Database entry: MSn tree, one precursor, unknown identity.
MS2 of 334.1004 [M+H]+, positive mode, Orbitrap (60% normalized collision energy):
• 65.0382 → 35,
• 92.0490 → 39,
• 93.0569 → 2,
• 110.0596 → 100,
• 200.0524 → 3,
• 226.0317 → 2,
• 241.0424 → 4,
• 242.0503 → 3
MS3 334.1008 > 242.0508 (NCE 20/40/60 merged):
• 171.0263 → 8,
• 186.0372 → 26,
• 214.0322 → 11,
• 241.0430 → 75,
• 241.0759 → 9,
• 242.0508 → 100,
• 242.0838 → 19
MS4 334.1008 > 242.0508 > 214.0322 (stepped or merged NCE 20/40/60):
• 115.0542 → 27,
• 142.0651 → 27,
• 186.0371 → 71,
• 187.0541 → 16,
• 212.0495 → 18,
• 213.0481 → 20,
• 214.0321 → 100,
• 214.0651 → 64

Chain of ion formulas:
C19H16N3OS+ -(C6H6N)-> C13H10N2OS+ -(CH2N)-> C12H8NOS+
formula: C19H15N3OS
class: Organoheterocyclic compounds > Thienopyrimidines
smiles: Cc1ccc(-c2csc3c(=O)n(Cc4ccccn4)cnc23)cc1
name: 7-(4-METHYLPHENYL)-3-[(PYRIDIN-2-YL)METHYL]-3H,4H-THIENO[3,2-D]PYRIMIDIN-4-ONE
